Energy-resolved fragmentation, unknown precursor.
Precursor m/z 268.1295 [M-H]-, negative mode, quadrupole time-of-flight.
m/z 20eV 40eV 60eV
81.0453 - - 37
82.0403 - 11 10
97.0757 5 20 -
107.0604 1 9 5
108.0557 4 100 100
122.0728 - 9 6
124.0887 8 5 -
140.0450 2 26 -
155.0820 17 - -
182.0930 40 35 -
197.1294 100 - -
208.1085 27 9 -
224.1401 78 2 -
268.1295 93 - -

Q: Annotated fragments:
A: 224.1401 C11H18N3O2-, 208.1085 C10H14N3O2-, 182.0930 C8H12N3O2-, 155.0820 C7H11N2O2-, 140.0450 C5H6N3O2-, 108.0557 C5H6N3-, 97.0757 C5H9N2-, 82.0403 C3H4N3-
Q: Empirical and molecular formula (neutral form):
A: C12H19N3O4
Q: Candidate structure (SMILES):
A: C(=O)(O)C(C)(C)n1cc(NC(=O)COC(C)C)cn1
